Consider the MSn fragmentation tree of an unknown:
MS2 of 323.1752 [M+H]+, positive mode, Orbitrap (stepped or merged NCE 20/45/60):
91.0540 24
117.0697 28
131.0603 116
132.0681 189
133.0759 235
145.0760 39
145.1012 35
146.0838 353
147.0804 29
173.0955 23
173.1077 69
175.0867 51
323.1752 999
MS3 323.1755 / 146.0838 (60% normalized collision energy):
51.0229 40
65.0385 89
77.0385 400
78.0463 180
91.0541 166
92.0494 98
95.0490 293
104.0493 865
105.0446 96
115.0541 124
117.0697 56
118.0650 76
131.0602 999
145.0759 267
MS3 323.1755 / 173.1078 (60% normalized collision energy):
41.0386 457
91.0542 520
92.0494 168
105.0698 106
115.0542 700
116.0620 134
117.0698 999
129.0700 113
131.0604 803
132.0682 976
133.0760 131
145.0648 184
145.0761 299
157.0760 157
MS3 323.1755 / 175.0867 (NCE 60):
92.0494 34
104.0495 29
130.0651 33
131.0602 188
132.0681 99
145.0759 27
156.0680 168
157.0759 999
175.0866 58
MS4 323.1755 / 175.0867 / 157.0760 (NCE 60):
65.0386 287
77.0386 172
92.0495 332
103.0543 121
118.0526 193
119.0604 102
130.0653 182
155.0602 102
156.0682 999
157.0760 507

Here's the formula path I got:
C20H23N2O2+, minus C11H13O2 gives C9H10N2+
C20H23N2O2+, minus C9H10O2 gives C11H13N2+
C20H23N2O2+, minus C10H12O gives C10H11N2O+, minus H2O gives C10H9N2+
Suggest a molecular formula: C20H22N2O2
Resolved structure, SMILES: c1ccc2nc(C)n(CC(O)COc3ccc4c(c3)CCC4)c2c1
